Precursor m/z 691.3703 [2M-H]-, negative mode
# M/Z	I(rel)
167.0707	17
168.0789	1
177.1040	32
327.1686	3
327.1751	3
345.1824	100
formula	C19H26N2O4
groups	carboxylic acid, amide, benzene ring
smiles	CC(C)NC(=O)c1ccc(NC(=O)CC2(C(=O)O)CCCCC2)cc1
instrument	Bruker timsTOF Pro 2
collision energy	40 eV
ccs	260.1
